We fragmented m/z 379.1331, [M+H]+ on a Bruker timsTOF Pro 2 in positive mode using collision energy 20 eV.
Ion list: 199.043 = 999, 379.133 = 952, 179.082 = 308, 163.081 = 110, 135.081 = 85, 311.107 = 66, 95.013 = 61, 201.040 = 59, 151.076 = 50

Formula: C18H22N2O5S
Smiles: CCc1cc(S(=O)(=O)N2CCN(C(=O)c3ccco3)CC2)ccc1OC
Name: 1-(3-ethyl-4-methoxybenzenesulfonyl)-4-(furan-2-carbonyl)piperazine
